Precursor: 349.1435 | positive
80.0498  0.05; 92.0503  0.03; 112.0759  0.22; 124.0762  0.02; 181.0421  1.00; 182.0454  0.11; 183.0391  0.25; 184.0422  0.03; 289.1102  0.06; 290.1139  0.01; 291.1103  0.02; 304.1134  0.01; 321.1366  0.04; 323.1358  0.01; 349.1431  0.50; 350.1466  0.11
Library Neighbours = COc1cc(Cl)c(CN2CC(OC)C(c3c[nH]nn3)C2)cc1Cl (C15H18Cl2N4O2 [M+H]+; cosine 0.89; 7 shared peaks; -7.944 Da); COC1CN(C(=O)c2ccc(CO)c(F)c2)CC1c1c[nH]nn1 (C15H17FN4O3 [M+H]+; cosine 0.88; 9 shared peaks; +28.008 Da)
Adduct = [M+H]+
Formula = C17H21ClN4O2
Fragments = 181.0421 C10H10ClO+; 112.0759 C6H10NO+; 80.0498 C5H6N+
Smiles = COC1CN(C(=O)c2ccc(C(C)C)c(Cl)c2)CC1c1c[nH]nn1
Name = 4-[(3S,4S)-1-[3-chloro-4-(propan-2-yl)benzoyl]-4-methoxypyrrolidin-3-yl]-1H-1,2,3-triazole
Instrument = Bruker timsTOF Pro 2
Collision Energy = 20 eV
Ccs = 186.0
